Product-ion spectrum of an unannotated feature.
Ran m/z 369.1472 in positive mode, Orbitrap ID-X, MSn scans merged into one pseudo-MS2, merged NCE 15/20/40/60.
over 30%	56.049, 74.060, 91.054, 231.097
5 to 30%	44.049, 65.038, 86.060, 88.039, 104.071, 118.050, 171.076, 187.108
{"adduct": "[M+H]+", "neutral_mass": "368.1406", "precursor_ion": "C17H25N2O5S+", "fragments": "231.097 C9H15N2O5+, 91.054 C7H7+, 74.060 C3H8NO+", "diagnostic_ions": "91.054 = benzyl/tropylium", "formula": "C17H24N2O5S", "rdbe": "7", "groups": "ester; amide; methoxy; carbamate; thioether; benzene ring", "smiles": "COC(=O)C(C)NC(=O)C(CCSC)NC(=O)OCc1ccccc1"}
